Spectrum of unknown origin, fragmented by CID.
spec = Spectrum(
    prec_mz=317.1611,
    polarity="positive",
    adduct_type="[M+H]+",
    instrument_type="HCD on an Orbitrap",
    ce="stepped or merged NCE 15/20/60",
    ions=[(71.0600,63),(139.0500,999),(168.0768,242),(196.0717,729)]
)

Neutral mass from [M+H]+: 317.1611 - 1.0073 = 316.1538 Da.
At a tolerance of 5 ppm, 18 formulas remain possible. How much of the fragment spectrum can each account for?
C16H20N4O3 +0.9 ppm, 100%
C13H21FN4O4 -2.7 ppm, 100%
C11H21ClN8O +3.6 ppm, 100%
Tie-break: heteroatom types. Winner C16H20N4O3 (+0.9 ppm, RDBE 9); runner-up C13H21FN4O4 needs more element kinds.
Formulas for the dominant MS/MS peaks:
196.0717 C8H10N3O3+, loss of C8H11N
168.0768 C7H10N3O2+, loss of C9H11NO
139.0500 C6H7N2O2+, loss of C10H14N2O
71.0600 C3H7N2+, loss of C13H14N2O3
Which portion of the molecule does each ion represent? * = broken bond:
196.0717 *C(=O)CNC(=O)c1cn(C)nc1OC
168.0768 *CNC(=O)c1cn(C)nc1OC
139.0500 *C(=O)c1cn(C)nc1OC
Formula C16H20N4O3 - structure COc1nn(C)cc1C(=O)NCC(=O)Nc1cccc(C)c1C.
